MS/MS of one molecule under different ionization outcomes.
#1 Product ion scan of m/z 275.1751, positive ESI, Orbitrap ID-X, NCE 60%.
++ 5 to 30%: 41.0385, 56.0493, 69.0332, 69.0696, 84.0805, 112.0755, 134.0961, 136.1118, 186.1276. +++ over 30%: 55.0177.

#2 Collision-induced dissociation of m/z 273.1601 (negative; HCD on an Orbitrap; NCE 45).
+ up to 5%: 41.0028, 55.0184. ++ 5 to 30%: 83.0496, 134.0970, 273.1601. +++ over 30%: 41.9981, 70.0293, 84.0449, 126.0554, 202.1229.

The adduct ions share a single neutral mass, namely 274.1678 from 275.1751 as [M+H]+, 274.1674 from 273.1601 as [M-H]-.
Question: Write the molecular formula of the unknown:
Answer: C16H22N2O2
Question: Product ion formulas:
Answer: from the [M-H]- precursor, 202.1229 C13H16NO-, 126.0554 C6H8NO2-, 84.0449 C4H6NO-, 70.0293 C3H4NO-, 41.9981 CNO-
Question: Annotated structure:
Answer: C(=O)(Nc1ccc(C)c(CC)c1)C1(C)CCC(=O)NC1
